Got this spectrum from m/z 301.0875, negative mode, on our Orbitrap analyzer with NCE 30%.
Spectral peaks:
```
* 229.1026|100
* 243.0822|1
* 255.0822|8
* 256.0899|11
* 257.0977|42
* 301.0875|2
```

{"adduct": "[M-H]-", "formula": "C20H14O3", "smiles": "O=C(O)c1ccccc1C(=O)c1ccc2c3c(cccc13)CC2"}
